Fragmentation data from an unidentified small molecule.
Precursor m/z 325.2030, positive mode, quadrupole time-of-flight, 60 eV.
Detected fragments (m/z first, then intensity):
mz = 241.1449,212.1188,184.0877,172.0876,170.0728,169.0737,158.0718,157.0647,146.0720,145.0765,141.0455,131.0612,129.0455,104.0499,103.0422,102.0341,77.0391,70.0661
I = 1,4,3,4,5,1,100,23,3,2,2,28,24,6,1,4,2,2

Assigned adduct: [M+H]+. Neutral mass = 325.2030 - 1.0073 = 324.1957 Da.
Note: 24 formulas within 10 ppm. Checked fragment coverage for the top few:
C16H25FN4O2 -1.3 ppm, 23%
C19H24N4O +2.2 ppm, 98%
C17H29N2O2P -2.9 ppm, 22%
C12H21FN10 +7.0 ppm, 94%
Given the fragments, C19H24N4O is the most plausible formula (+2.2 ppm; RDBE 10).
Fragment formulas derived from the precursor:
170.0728 C10H8N3+, loss of C9H17NO
158.0718 C9H8N3+, loss of C10H17NO
131.0612 C8H7N2+, loss of C11H18N2O
129.0455 C8H5N2+, loss of C11H20N2O
104.0499 C7H6N+, loss of C12H19N3O
Final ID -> C=CCCC(=O)N(C)C1CCN(c2ncnc3ccccc23)CC1 | C19H24N4O
